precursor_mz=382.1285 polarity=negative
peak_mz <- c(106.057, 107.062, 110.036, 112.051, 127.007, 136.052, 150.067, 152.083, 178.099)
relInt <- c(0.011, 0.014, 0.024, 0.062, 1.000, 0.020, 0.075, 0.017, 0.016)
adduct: [M+HCOO]-
candidate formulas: C15H20ClN5O2 (-0.8 ppm), C13H21F6NS (+1.2 ppm), C21H15N5 (-7.3 ppm); 54 CHNOPSFCl formulas within 10 ppm
formula: C15H20ClN5O2
fragments: 150.067 C7H8N3O-, 127.007 C5H4ClN2-, 112.051 C4H6N3O-
groups: alcohol, pyridine, aryl chloride
smiles: CCn1c(C2CC(O)C(CNc3ccc(Cl)cn3)C2)n[nH]c1=O
instrument: Bruker timsTOF Pro 2
collision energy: 60 eV
ccs: 190.9
